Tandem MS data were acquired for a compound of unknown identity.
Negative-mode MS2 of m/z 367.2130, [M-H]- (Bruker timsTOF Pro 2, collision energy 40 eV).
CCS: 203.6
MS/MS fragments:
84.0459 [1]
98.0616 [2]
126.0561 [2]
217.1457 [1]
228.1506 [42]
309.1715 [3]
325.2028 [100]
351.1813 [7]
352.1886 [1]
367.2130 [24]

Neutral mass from [M-H]-: 367.2130 + 1.0073 = 368.2203 Da.
Accurate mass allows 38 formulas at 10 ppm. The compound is C21H28N4O2 (-2.6 ppm, 10 rings plus double bonds).
Annotated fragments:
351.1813 C20H23N4O2-, loss of CH4
325.2028 C19H25N4O-, loss of ketene (C2H2O)
228.1506 C14H18N3-, loss of C7H9NO2
Observed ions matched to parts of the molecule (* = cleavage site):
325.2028 *N1CCC(C(=O)Nc2cc(C(C)(C)C)nn2-c2cccc(C)c2)C1
228.1506 *Nc1cc(C(C)(C)C)nn1-c1cccc(C)c1
The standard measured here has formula C21H28N4O2 and structure CC(=O)N1CCC(C(=O)Nc2cc(C(C)(C)C)nn2-c2cccc(C)c2)C1.
